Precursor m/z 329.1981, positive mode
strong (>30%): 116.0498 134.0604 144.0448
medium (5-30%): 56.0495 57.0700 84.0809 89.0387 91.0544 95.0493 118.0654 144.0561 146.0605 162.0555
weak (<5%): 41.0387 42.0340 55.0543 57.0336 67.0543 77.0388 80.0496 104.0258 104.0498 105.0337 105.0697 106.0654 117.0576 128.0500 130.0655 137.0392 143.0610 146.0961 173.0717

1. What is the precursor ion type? [M+H]+
2. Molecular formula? C18H24N4O2
3. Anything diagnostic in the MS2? 84.0809 = tetrahydropyridinium (piperidine type); 57.0700 = butyl cation
4. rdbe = 9
5. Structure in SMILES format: CC(C)COC1CCN(C(=O)c2ccccc2-n2ccnn2)CC1
6. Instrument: Orbitrap ID-X
7. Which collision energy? 60% (normalized)
